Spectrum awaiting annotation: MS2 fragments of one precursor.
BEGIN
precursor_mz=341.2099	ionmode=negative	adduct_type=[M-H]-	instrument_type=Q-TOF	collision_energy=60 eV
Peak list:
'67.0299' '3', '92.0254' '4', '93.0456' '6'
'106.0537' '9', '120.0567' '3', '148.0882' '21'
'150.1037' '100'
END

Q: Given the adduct [M-H]-, what is the neutral mass? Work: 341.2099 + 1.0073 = 342.2172 Da.
26 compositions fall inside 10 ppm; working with C18H26N6O (+1.1 ppm; RDBE 9).
The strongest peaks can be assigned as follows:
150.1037 C8H12N3-, loss of C10H13N3O
148.0882 C8H10N3-, loss of C10H15N3O
120.0567 C6H6N3-, loss of C12H19N3O
106.0537 C6H6N2-, loss of C12H19N4O
93.0456 C5H5N2-, loss of C13H20N4O
92.0254 C4H2N3-, loss of C14H23N3O
67.0299 C3H3N2-, loss of C15H22N4O
Pretty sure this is O=C(NCc1ccn(C2CCCC2)n1)N1CCCCC1c1ncc[nH]1 - formula checks out as C18H26N6O.
